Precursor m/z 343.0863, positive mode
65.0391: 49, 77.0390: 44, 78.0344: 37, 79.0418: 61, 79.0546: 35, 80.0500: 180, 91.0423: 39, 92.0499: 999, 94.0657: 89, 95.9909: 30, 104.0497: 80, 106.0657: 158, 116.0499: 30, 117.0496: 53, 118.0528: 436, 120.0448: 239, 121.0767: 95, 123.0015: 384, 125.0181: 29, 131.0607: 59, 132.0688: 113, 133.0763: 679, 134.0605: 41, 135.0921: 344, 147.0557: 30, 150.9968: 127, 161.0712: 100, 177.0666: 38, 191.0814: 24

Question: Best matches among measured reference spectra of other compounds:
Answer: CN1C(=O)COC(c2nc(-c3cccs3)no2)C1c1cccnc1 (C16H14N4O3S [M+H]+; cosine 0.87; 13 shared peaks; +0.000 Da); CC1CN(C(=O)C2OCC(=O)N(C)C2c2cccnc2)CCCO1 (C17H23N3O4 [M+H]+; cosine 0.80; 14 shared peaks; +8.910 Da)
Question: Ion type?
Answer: [M+H]+
Question: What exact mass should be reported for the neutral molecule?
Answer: 342.0787
Question: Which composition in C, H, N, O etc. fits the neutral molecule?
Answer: C16H14N4O3S
Question: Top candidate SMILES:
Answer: CN1C(=O)COC(c2nc(-c3ccsc3)no2)C1c1cccnc1
Question: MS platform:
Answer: Bruker timsTOF Pro 2
Question: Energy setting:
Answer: 60 eV
Question: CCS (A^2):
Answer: 187.8
